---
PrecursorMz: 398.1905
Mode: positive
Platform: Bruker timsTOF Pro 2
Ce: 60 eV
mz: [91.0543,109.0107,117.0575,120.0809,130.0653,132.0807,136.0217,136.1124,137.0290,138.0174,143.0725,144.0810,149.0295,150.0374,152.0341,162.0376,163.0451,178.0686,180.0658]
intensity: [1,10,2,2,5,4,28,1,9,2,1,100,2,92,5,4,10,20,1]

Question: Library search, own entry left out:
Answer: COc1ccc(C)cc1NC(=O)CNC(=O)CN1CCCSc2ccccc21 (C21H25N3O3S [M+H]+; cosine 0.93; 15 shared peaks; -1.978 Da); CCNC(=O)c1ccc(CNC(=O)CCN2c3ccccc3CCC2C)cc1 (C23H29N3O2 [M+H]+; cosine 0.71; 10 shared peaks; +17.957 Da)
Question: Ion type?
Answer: [M+H]+
Question: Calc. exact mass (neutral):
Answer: 397.1824
Question: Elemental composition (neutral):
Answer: C22H27N3O2S
Question: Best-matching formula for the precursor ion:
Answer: C22H28N3O2S+
Question: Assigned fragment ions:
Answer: 178.0686 C10H12NS+, 163.0451 C9H9NS+, 150.0374 C8H8NS+, 144.0810 C10H10N+, 137.0290 C7H7NS+, 136.0217 C7H6NS+, 130.0653 C9H8N+, 109.0107 C6H5S+
Question: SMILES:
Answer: Cc1cc(C)c(NC(=O)CNC(=O)CN2CCCSc3ccccc32)c(C)c1
